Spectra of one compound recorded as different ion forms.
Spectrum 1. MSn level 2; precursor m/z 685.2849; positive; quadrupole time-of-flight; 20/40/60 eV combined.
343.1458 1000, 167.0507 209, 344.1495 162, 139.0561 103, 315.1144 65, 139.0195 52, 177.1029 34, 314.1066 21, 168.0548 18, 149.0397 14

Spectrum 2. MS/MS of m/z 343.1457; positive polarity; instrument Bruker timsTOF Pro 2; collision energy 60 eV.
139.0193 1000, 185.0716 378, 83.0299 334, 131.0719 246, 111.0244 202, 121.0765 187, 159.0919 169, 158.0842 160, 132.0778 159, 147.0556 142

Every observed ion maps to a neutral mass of 342.1388 from 685.2849 as [2M+H]+; 342.1384 from 343.1457 as [M+H]+.
1. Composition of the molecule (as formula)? C19H19FN2O3
2. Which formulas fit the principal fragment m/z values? from the [2M+H]+ precursor, 343.1458 C19H20FN2O3+; 315.1144 C17H16FN2O3+; 167.0507 C9H8FO2+; 139.0195 C7H4FO2+
3. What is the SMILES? CCOc1c(F)cccc1C(=O)Nc1ccc2c(c1)CCCC(=O)N2
